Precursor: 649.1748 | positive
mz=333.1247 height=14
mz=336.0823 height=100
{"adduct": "[2M+Na]+", "neutral_mass": "313.0926", "formula": "C15H14F3NO3", "instrument": "Bruker timsTOF Pro 2", "collision_energy": "40 eV", "ccs": "242.7"}
